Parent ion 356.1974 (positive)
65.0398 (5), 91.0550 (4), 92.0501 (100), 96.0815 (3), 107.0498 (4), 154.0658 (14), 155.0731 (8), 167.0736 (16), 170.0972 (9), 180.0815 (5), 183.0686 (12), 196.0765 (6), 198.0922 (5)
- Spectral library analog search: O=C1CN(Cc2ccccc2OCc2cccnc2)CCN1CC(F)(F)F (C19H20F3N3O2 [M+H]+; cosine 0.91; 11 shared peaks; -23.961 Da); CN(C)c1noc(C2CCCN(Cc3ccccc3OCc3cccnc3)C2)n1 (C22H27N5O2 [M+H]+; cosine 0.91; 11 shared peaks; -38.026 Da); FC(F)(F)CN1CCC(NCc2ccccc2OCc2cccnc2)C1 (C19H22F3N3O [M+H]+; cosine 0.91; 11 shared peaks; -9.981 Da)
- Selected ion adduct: [M+H]+
- Possible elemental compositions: C20H25N3O3 (+1.5 ppm), C14H26N7O2P (+4.4 ppm), C17H29N3O3S (-8.0 ppm); 45 CHNOPSFCl formulas within 10 ppm
- Empirical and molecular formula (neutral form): C20H25N3O3
- Which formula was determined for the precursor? C20H26N3O3+
- Indicative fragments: 91.0550 = benzyl/tropylium
- Give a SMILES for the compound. NC(=O)CC1(O)CCCN(Cc2ccccc2OCc2cccnc2)C1
- Name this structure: 2-[3-hydroxy-1-({2-[(pyridin-3-yl)methoxy]phenyl}methyl)piperidin-3-yl]acetamide
- Instrument: Bruker timsTOF Pro 2
- Energy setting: 60 eV
- Collision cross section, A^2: 179.7
